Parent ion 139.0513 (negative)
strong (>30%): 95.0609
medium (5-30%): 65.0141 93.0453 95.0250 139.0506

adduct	[M-H]-
neutral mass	140.0586
candidate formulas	C6H8N2O2 (0.0 ppm)
formula	C6H8N2O2
rdbe	4
name	2-(1-methyl-1H-pyrazol-5-yl)acetic acid
smiles	Cn1nccc1CC(=O)O
instrument	Orbitrap ID-X, MSn scans merged into one pseudo-MS2
collision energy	NCE 15/20/40/60 merged
